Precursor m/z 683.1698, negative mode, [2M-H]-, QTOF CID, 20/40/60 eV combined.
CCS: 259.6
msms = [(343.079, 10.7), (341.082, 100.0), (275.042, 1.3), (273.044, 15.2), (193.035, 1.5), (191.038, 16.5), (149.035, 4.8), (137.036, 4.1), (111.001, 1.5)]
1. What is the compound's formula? C17H15ClN4O2
2. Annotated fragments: 273.044 C14H10ClN2O2-, 191.038 C10H8ClN2-, 149.035 C7H5N2O2-, 137.036 C6H5N2O2-
3. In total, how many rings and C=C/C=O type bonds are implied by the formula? 12
4. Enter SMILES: O=C(NCC(c1ccc(Cl)cc1)n1ccnc1)c1cc[nH]c(=O)c1
